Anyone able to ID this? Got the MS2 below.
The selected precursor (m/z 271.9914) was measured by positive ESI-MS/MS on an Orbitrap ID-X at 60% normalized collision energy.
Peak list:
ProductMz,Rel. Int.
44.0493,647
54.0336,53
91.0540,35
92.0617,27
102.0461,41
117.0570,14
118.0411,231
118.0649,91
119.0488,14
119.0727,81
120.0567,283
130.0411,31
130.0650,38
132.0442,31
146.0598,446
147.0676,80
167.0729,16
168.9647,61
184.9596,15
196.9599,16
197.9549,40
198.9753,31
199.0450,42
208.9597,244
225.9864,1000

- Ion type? [M+H]+
- Based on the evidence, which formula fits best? C10H10BrNO3
- Please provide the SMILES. O=C(O)C1NCCOc2ccc(Br)cc21
